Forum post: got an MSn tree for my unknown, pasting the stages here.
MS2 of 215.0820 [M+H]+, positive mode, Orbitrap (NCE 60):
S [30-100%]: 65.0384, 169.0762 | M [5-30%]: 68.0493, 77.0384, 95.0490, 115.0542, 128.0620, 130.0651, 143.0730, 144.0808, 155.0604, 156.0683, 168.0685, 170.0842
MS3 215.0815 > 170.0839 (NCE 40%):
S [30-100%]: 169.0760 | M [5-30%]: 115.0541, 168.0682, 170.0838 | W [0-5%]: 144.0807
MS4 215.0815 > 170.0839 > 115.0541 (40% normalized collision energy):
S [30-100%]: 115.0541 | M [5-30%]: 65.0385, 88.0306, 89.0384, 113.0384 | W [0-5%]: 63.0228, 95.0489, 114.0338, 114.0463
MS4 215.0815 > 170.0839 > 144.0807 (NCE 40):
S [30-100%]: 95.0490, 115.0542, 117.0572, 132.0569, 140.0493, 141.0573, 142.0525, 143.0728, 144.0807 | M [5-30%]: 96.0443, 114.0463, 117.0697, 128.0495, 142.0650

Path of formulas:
C12H11N2O2+ -(CHO2)-> C11H10N2+ -(CN)-> C10H10N+
Elemental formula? C12H10N2O2. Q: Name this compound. 4-(6-METHYLPYRIDAZIN-3-YL)BENZOIC ACID. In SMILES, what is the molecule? c1(C)ccc(-c2ccc(C(=O)O)cc2)nn1.
